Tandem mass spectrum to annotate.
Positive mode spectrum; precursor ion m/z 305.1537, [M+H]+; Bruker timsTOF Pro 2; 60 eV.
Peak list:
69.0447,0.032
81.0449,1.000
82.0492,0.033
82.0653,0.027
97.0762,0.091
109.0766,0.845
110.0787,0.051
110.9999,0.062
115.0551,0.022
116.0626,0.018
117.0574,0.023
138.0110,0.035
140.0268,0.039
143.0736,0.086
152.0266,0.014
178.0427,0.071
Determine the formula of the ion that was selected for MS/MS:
C16H22ClN4+
Propose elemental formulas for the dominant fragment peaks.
178.0427 C10H9ClN+, 143.0736 C10H9N+, 109.0766 C6H9N2+, 97.0762 C5H9N2+, 81.0449 C4H5N2+
Which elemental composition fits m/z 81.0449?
C4H5N2+
What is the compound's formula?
C16H21ClN4
Rings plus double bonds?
8
In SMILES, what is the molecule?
CCn1ccnc1CNC1CCN(c2cccc(Cl)c2)C1
